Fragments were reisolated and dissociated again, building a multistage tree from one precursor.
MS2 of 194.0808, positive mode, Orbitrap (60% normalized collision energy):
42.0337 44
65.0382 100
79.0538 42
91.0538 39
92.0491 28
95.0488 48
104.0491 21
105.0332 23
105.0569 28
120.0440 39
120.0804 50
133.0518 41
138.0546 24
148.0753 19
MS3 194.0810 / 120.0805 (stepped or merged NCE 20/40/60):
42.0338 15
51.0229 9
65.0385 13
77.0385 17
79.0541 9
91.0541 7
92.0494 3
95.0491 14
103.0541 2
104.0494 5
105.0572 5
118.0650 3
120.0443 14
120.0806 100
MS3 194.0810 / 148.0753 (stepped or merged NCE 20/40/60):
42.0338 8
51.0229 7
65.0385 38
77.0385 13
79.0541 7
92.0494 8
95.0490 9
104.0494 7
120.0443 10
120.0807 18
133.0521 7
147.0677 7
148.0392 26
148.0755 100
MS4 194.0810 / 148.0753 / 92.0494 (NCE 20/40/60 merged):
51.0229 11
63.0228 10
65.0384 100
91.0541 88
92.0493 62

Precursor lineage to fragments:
C10H12NO3+, minus C2H2O3 gives C8H10N+
C10H12NO3+, minus CH2O2 gives C9H10NO+, minus C3H4O gives C6H6N+
Adduct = [M+H]+
Formula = C10H11NO3
Smiles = CN1CCOc2c(C(=O)O)cccc21
